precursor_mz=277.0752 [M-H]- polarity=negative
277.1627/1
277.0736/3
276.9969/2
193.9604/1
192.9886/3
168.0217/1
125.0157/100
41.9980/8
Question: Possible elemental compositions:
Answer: C14H15ClN2O2 (+1.0 ppm), C10H16FN2O4P (-2.5 ppm), C12H11FN4O3 (+3.4 ppm), C9H16Cl2N6 (+4.1 ppm); 18 CHNOPSFCl formulas within 5 ppm
Question: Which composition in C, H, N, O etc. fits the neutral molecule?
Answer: C14H15ClN2O2
Question: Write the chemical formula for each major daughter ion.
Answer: 125.0157 C7H6Cl-, 41.9980 CNO-
Question: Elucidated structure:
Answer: Cc1noc(C)c1CNC(=O)Cc1cccc(Cl)c1
Question: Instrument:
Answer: Orbitrap ID-X
Question: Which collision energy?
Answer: NCE 20
